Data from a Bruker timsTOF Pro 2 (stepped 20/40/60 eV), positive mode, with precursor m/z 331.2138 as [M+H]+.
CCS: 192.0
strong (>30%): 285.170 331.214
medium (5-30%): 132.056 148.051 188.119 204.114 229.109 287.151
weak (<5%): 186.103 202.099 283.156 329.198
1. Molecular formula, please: C18H26N4O2
2. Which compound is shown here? 2-ethyl-2-{3-[6-(piperidin-1-yl)pyridin-3-yl]-1,2,4-oxadiazol-5-yl}butan-1-ol
3. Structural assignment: CCC(CC)(CO)c1nc(-c2ccc(N3CCCCC3)nc2)no1
